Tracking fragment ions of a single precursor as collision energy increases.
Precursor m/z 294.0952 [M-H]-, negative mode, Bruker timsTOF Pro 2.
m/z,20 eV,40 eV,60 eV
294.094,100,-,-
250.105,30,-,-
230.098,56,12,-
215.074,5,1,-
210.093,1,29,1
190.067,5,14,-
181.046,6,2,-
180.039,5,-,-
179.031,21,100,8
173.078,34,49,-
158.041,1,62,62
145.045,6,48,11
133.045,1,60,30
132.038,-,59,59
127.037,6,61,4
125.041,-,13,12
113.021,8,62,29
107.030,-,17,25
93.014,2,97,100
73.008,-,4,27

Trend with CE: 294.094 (C15H14F2NO3-) dominant early, 93.014 (C6H2F-) dominant late.
Assigned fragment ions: 250.105 C14H14F2NO-, 230.098 C14H13FNO-, 210.093 C14H12NO-, 179.031 C10H5F2O-, 145.045 C10H6F-, 133.045 C9H6F-, 132.038 C9H5F-, 127.037 C7H5F2-. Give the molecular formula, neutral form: C15H15F2NO3. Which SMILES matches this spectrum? O=C(O)CN(C(=O)C1CC1c1cc(F)ccc1F)C1CC1.
